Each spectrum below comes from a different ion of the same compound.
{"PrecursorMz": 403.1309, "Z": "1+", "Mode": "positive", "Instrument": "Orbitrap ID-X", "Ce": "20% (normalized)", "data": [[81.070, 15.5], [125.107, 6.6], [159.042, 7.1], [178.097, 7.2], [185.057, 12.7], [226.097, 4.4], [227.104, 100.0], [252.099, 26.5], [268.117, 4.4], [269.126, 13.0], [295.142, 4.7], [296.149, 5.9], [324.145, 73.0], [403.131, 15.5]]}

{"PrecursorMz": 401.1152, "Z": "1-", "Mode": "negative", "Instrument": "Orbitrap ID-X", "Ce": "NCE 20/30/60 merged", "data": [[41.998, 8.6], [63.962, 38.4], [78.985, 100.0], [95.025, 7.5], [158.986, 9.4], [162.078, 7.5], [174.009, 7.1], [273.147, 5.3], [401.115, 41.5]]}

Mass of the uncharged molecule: 402.1236 from 403.1309 as [M+H]+; 402.1225 from 401.1152 as [M-H]-.
- Write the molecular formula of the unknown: C18H21F3N2O3S
- List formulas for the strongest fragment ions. from the [M-H]- precursor, 158.986 C4H3N2O3S-; 95.025 C4H3N2O-; 78.985 CH3O2S-; 63.962 O2S-
- Any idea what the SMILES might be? CC(c1nc(C2(c3cccc(C(F)(F)F)c3)CCCCC2)no1)S(C)(=O)=O
- Annotated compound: 5-(1-methanesulfonylethyl)-3-{1-[3-(trifluoromethyl)phenyl]cyclohexyl}-1,2,4-oxadiazole
